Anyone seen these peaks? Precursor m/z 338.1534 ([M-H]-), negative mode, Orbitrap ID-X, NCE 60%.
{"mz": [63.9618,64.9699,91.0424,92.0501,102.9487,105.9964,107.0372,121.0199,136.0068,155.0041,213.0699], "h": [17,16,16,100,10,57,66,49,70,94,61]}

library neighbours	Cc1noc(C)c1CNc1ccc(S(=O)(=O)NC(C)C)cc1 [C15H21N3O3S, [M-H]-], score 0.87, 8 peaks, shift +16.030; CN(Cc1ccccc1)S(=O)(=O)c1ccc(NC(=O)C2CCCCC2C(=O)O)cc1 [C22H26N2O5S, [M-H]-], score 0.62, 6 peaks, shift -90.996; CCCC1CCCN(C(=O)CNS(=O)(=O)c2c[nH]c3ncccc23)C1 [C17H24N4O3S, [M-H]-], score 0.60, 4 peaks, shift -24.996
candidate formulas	C10H26N7O2PS (+0.1 ppm), C9H19F6N7 (+0.2 ppm), C14H27F2N3S2 (-2.3 ppm), C16H25N3O3S (-2.9 ppm), C24H21NO (-4.8 ppm); 22 CHNOPSFCl formulas within 5 ppm
formula	C16H25N3O3S
smiles	CC(C)NS(=O)(=O)c1ccc(NC(=O)NC2CCCCC2)cc1
